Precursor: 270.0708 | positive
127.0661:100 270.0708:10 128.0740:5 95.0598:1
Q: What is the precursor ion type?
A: [M+H]+
Q: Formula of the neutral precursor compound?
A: C11H12FN3O2S
Q: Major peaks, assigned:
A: 128.0740 C6H9FN2+; 127.0661 C6H8FN2+
Q: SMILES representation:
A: O=S(=O)(Cc1cnn(CCF)c1)c1ccccn1
Q: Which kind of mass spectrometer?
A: Orbitrap ID-X
Q: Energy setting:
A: NCE 20%
